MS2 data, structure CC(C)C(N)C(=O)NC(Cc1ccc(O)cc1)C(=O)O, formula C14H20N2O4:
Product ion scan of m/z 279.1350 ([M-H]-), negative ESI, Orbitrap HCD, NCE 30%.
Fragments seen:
107.0500	35	C7H7O-
115.0875	999	C5H11N2O-
119.0500	175	C8H7O-
163.0398	92	C9H7O3-
173.0927	80	C7H13N2O3-
180.0662	168	C9H10NO3-
235.1443	182	C13H19N2O2-
279.1338	220	C14H19N2O4-
